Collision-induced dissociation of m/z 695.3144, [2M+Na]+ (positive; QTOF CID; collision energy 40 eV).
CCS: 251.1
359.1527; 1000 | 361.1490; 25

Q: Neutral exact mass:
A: 336.1620
Q: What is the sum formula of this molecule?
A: C16H24N4O2S
